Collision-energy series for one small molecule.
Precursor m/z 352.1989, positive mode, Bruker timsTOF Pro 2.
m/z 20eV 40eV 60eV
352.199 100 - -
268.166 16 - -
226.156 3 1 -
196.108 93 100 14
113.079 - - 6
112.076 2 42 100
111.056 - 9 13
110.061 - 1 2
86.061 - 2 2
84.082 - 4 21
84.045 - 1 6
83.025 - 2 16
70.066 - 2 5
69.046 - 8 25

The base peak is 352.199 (C16H26N5O4+) when the collision energy is low and 112.076 (C6H10NO+) when it is high.
ADDUCT	[M+H]+
FRAGMENTS	268.166 C13H22N3O3+; 196.108 C9H14N3O2+; 112.076 C6H10NO+; 111.056 C5H7N2O+; 84.082 C5H10N+; 83.025 C3H3N2O+; 69.046 C3H5N2+
FORMULA	C16H25N5O4
SMILES	C(=O)(CN1CC(C)OC(c2nc(C)no2)C1)N1CCN(C(C)=O)CC1
